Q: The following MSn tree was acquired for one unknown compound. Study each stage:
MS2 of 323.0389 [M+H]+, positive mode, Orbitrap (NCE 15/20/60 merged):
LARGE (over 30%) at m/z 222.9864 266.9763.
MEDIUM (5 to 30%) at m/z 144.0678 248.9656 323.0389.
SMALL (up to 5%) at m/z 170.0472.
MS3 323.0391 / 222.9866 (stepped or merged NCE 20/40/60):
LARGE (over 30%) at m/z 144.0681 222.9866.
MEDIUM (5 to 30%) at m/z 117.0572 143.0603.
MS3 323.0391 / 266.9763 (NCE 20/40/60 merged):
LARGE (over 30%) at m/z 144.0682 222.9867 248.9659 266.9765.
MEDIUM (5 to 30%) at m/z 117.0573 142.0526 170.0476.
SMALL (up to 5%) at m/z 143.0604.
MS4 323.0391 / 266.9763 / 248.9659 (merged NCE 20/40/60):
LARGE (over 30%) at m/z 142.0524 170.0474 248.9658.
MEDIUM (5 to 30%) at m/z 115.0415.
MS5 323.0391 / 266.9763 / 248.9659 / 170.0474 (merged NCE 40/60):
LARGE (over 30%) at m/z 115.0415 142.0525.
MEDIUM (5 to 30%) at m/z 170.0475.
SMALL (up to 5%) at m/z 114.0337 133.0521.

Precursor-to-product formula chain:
C14H16BrN2O2+, minus C5H8O2 gives C9H8BrN2+
C14H16BrN2O2+, minus C4H8 gives C10H8BrN2O2+, minus H2O gives C10H6BrN2O+, minus Br gives C10H6N2O+
Empirical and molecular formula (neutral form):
C14H15BrN2O2
Translate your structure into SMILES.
CC(C)(C)OC(=O)Nc1cnc2ccc(Br)cc2c1
